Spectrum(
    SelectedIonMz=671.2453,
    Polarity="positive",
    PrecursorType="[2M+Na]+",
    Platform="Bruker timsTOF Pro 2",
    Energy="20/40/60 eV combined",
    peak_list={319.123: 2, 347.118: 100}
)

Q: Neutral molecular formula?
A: C16H18F2N2O3
Q: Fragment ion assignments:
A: 347.118 C16H18F2N2NaO3+
Q: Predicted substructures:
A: amide; lactam; alcohol; benzene ring; aryl fluoride
Q: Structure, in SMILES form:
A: O=C1C(O)CCCCN1CC(=O)N1CCc2c(F)ccc(F)c21
